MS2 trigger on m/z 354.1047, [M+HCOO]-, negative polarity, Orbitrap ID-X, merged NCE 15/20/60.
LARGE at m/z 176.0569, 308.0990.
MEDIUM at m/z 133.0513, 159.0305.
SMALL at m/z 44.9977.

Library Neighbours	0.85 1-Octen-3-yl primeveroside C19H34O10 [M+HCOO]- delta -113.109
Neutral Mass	309.1073
Formula	C12H15N5O5
Fragments	308.0990 C12H14N5O5-; 133.0513 C5H9O4-
Np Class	Carbohydrates / Nucleosides
Smiles	NC(=O)c1cn(C2OC(CO)C(O)C2O)c2ncnc(N)c12
Name	sangivamycin
Main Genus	Streptomyces
